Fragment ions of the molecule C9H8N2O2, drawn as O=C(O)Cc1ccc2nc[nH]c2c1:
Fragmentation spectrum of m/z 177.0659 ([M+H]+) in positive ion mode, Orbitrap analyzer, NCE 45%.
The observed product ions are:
ProductMz, Height, annotation
86.0036, 3, 
131.0605, 81, C8H7N2+
132.0683, 100, C8H8N2+
133.0762, 6, C8H9N2+
159.0555, 8, C9H7N2O+
177.0662, 30, C9H9N2O2+
